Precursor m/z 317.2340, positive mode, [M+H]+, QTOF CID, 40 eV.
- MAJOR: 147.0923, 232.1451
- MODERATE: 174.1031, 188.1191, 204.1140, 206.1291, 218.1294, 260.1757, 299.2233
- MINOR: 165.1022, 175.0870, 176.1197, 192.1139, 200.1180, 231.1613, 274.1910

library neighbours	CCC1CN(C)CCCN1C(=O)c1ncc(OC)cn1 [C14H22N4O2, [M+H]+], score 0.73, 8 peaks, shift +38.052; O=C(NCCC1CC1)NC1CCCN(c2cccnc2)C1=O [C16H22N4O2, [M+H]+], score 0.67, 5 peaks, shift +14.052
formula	C18H28N4O
name	4-methyl-2-(propan-2-yl)-1-[4-(pyrrolidin-1-yl)pyridine-2-carbonyl]piperazine
smiles	CC(C)C1CN(C)CCN1C(=O)c1cc(N2CCCC2)ccn1
